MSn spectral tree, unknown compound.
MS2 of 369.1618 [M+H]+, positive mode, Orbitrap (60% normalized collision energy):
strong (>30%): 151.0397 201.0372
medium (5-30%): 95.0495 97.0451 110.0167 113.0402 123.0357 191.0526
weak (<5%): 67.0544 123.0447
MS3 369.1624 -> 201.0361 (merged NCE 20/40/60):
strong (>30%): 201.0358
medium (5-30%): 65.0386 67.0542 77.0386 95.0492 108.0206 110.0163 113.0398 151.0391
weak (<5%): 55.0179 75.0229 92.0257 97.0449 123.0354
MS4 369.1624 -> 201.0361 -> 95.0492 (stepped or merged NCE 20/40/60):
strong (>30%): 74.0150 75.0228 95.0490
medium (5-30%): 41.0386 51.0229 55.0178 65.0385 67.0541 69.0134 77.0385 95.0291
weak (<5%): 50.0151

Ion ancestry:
C18H23F2N2O4+ -(C9H16N2O)-> C9H7F2O3+ -(C3F2O2)-> C6H7O+
FORMULA: C18H22F2N2O4
SMILES: C1CN(C(=O)c2ccc(OC)c(OC(F)F)c2)CCC1NC(=O)C1CC1
